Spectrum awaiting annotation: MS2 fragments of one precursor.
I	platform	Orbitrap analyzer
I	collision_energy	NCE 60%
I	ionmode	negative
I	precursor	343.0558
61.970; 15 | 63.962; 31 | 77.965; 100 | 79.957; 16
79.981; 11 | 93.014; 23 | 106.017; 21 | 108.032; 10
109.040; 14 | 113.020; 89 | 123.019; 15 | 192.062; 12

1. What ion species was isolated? [M-H]-
2. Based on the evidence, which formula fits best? C14H14F2N2O4S
3. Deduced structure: CCN1C=C(C(=O)OCc2cc(F)cc(F)c2)C(C)=NS1(=O)=O
4. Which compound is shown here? 3,5-DIFLUOROBENZYL 2-ETHYL-5-METHYL-2H-1,2,6-THIADIAZINE-4-CARBOXYLATE 1,1-DIOXIDE
